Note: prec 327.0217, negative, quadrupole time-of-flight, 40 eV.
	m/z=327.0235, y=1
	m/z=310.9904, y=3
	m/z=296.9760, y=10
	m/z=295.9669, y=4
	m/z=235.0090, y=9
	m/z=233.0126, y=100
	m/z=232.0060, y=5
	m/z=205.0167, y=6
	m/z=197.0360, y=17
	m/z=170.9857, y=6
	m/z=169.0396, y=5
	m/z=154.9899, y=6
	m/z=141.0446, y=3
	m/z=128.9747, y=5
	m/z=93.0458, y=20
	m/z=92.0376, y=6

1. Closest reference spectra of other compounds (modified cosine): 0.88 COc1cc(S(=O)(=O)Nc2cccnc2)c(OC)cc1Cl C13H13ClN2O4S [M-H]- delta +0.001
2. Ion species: [M-H]-
3. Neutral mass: 328.0285
4. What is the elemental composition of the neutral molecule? C13H13ClN2O4S
5. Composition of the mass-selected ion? C13H12ClN2O4S-
6. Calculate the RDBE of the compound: 8
7. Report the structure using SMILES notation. COc1cc(S(=O)(=O)Nc2ccncc2)c(OC)cc1Cl
8. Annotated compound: 4-chloro-2,5-dimethoxy-N-(pyridin-4-yl)benzene-1-sulfonamide
